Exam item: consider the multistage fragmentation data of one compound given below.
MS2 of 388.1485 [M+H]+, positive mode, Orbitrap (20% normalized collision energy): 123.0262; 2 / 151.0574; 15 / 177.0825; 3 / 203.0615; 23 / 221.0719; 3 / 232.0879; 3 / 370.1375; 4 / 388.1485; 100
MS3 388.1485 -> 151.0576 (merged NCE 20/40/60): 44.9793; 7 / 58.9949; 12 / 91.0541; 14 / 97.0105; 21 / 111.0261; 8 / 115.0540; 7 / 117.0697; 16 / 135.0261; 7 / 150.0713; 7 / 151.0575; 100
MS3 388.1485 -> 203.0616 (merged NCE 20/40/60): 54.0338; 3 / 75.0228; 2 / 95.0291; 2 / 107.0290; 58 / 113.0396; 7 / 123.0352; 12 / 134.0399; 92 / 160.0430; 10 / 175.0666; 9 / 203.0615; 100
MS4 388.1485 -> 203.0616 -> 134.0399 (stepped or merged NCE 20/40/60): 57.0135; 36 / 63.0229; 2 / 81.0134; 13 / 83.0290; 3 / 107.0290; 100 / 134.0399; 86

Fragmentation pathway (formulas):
C20H23FN3O2S+ -(C11H12FN3O2)-> C9H11S+
C20H23FN3O2S+ -(C9H15NOS)-> C11H8FN2O+
formula	C20H22FN3O2S
smiles	Cn1nc(-c2ccc(F)cc2)cc1C(=O)NCCC(CCO)c1cccs1
